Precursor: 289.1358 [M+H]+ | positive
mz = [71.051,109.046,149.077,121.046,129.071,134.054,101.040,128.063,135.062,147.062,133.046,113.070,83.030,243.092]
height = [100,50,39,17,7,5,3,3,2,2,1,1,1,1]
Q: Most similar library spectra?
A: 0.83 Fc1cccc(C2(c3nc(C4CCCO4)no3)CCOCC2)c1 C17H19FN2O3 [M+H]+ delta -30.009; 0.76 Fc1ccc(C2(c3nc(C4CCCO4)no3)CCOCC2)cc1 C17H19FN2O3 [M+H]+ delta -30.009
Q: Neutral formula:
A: C16H17FN2O2
Q: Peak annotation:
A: 149.077 C10H10F+, 134.054 C9H7F+, 121.046 C8H6F+, 109.046 C7H6F+, 71.051 C4H7O+
Q: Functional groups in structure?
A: benzene ring; aryl fluoride
Q: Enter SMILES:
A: Fc1cccc(C2(c3nc(C4CCCO4)no3)CCC2)c1
Q: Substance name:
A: 5-[1-(3-fluorophenyl)cyclobutyl]-3-(oxolan-2-yl)-1,2,4-oxadiazole
Q: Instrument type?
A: Bruker timsTOF Pro 2
Q: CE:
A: 40 eV
Q: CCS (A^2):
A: 164.2
